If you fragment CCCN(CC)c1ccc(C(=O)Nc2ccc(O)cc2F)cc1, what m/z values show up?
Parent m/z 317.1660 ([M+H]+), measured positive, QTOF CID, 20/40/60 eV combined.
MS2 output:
m/z: 92.050 Int.: 14 = C6H6N+
m/z: 120.045 Int.: 22 = C7H6NO+
m/z: 122.097 Int.: 13 = C8H12N+
m/z: 126.035 Int.: 11 = C6H5FNO+
m/z: 148.076 Int.: 67
m/z: 162.092 Int.: 48
m/z: 275.120 Int.: 10 = C15H16FN2O2+
m/z: 317.166 Int.: 100 = C18H22FN2O2+
